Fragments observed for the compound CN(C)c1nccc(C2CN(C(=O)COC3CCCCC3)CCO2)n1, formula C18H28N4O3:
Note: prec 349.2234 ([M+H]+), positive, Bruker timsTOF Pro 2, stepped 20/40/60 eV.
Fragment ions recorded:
"m/z","relative abundance %"
"349.224","60"
"267.146","100"
"209.140","8"
"196.109","2"
"184.134","2"
"166.098","30"
"150.104","10"
"138.104","14"
"124.088","3"
"102.056","15"
